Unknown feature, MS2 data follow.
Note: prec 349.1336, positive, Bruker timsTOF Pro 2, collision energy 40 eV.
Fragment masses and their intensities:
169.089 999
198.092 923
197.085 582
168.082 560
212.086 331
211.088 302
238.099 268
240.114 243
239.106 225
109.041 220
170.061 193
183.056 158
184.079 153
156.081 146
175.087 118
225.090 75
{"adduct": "[M+H]+", "neutral_mass": "348.1256", "precursor_ion": "C16H21N4O3S+", "formula": "C16H20N4O3S", "smiles": "CN(C)S(=O)(=O)c1ccc2c(c1)N(C(=O)c1ccnn1C)CCC2"}
